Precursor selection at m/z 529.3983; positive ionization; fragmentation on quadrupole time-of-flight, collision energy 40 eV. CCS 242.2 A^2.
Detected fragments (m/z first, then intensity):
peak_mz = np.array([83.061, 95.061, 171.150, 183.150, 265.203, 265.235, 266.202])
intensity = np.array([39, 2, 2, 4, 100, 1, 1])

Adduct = [2M+H]+
Neutral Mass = 264.1950
Formula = C14H24N4O
Precursor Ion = C28H49N8O2+
Smiles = Cc1n[nH]cc1CNC(=O)NCC1CCC(C)CC1
